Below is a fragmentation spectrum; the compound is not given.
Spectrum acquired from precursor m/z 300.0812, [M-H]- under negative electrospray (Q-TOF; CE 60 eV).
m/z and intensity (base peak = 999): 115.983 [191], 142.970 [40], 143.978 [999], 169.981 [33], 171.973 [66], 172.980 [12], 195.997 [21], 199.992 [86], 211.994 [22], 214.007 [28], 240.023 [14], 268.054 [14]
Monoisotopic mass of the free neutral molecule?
301.0881
Write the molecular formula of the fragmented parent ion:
C14H16ClFNO3-
Interpreted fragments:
199.992 C8H4ClFNO2-; 169.981 C7H2ClFNO-; 143.978 C6H2ClFO-; 142.970 C6HClFO-; 115.983 C5H2ClF-
Composition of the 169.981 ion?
C7H2ClFNO-
What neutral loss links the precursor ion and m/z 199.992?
C6H12O
MolecularFormula:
C14H17ClFNO3
Sum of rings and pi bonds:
6
What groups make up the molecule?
amide, phenol, methoxy, benzene ring, piperidine, aryl fluoride, aryl chloride
Q: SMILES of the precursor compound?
COC1CN(C(=O)c2cc(F)c(O)c(Cl)c2)CCC1C
